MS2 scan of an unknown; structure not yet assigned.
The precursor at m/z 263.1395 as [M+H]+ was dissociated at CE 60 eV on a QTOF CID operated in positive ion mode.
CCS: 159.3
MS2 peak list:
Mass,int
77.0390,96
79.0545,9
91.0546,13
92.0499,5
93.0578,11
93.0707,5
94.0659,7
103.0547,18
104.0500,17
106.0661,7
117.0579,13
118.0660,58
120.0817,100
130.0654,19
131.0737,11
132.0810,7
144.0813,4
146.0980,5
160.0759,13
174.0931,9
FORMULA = C14H18N2O3
SMILES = COCC(=O)NC1CC(C)N(c2ccccc2)C1=O
